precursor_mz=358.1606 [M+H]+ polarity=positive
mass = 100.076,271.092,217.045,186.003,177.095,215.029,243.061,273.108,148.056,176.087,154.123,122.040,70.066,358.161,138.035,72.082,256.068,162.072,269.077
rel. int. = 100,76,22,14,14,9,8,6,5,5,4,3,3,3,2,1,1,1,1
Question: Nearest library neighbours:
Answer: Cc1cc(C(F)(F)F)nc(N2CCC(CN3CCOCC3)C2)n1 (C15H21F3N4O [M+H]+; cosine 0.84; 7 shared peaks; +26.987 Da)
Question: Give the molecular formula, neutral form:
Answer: C16H24FN3O3S
Question: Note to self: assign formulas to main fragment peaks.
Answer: 273.108 C12H18FN2O2S+, 271.092 C12H16FN2O2S+, 243.061 C10H12FN2O2S+, 186.003 C7H5FNO2S+, 176.087 C11H11FN+, 154.123 C9H16NO+, 148.056 C9H7FN+, 100.076 C5H10NO+
Question: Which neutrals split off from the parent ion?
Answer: C4H9NO (morpholine) to 271.092
Question: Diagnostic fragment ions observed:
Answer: 100.076 = methylene-morpholinium; 70.066 = pyrrolinium (proline/pyrrolidine immonium)
Question: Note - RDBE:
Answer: 6
Question: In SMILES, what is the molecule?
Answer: CNS(=O)(=O)c1ccc(N2CCC(CN3CCOCC3)C2)c(F)c1
Question: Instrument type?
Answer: Bruker timsTOF Pro 2
Question: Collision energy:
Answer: 40 eV
